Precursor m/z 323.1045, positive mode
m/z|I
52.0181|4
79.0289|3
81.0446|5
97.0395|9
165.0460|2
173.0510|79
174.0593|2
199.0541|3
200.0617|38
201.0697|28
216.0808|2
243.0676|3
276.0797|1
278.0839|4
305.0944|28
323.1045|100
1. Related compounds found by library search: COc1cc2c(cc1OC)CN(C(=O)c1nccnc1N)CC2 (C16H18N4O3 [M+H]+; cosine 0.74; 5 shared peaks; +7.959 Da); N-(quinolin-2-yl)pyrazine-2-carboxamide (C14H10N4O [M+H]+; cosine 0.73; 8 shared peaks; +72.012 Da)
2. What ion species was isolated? [M+H]+
3. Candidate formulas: C19H10N6 (+1.6 ppm), C16H11FN6O (-1.9 ppm), C12H22ClF3O2S (-2.8 ppm); 36 CHNOPSFCl formulas within 5 ppm
4. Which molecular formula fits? C16H11FN6O
5. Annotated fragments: 305.0944 C16H10FN6+, 200.0617 C11H7FN3+, 81.0446 C4H5N2+, 79.0289 C4H3N2+
6. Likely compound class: Organoheterocyclic compounds > Diazanaphthalenes > Benzodiazines
7. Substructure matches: amide, benzene ring, aryl fluoride
8. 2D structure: O=C(NNc1nc2cc(F)ccc2n2cccc12)c1cnccn1
9. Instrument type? Orbitrap ID-X
10. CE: stepped or merged NCE 20/45/60
